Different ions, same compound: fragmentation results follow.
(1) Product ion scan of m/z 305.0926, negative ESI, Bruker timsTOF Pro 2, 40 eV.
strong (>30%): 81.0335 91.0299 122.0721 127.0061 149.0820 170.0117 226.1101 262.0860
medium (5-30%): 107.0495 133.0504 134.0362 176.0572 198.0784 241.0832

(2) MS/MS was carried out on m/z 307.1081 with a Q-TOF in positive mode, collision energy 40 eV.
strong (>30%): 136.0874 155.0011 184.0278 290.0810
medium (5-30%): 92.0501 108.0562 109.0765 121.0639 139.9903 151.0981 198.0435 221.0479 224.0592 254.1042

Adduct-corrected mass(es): 306.0999 from 305.0926 as [M-H]-, 306.1008 from 307.1081 as [M+H]+.
1. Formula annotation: C13H15ClN6O
2. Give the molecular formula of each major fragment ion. from the [M+H]+ precursor, 290.0810 C13H13ClN5O+, 184.0278 C7H7ClN3O+, 155.0011 C6H4ClN2O+, 139.9903 C6H3ClNO+, 136.0874 C7H10N3+
3. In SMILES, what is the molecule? Clc1cc(C(N)=O)cnc1N1CCCC(c2nnc[nH]2)C1
4. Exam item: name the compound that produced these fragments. 5-chloro-6-[3-(4H-1,2,4-triazol-3-yl)piperidin-1-yl]pyridine-3-carboxamide
